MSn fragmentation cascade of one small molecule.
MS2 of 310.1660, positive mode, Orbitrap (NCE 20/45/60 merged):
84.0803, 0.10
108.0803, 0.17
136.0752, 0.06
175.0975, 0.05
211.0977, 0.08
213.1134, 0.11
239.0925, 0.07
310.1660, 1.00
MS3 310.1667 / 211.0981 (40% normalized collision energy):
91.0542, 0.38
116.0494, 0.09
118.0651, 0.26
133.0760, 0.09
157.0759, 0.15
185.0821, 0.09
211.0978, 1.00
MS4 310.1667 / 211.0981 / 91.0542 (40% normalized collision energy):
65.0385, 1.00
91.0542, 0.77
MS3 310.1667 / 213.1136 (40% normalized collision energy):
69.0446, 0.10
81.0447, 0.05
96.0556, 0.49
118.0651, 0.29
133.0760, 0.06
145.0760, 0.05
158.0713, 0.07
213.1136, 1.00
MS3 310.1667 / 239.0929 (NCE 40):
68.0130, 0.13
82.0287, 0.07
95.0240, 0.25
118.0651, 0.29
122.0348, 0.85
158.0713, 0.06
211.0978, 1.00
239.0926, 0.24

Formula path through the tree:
C17H20N5O+, minus C5H9NO gives C12H11N4+, minus C5H4N4 gives C7H7+
C17H20N5O+, minus C5H7NO gives C12H13N4+
C17H20N5O+, minus C4H9N gives C13H11N4O+
1. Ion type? [M+H]+
2. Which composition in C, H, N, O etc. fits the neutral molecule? C17H19N5O
3. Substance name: 2-(3-METHYLPHENYL)-5-[(PYRROLIDIN-1-YL)METHYL]-4H,7H-[1,2,4]TRIAZOLO[1,5-A]PYRIMIDIN-7-ONE
4. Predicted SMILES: Cc1cccc(-c2nc3nc(CN4CCCC4)cc(=O)n3[nH]2)c1
